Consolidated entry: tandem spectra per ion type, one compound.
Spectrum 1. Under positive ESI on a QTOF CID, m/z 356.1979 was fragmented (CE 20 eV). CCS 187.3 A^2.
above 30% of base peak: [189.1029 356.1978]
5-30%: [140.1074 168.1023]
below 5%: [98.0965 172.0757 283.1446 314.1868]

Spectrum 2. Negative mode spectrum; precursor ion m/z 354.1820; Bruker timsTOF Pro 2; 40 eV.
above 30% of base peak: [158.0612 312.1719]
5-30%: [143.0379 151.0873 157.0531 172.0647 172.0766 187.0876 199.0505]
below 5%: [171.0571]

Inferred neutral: 355.1906 from 356.1979 as [M+H]+, 355.1893 from 354.1820 as [M-H]-
1. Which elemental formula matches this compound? C20H25N3O3
2. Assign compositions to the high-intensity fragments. from the [M-H]- precursor, 312.1719 C18H22N3O2-; 187.0876 C11H11N2O-; 172.0766 C11H10NO-; 158.0612 C10H8NO-; 143.0379 C9H5NO-
3. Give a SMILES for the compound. COc1cc(CNC(=O)C(NC(C)=O)C2CCCC2)c2ccccc2n1
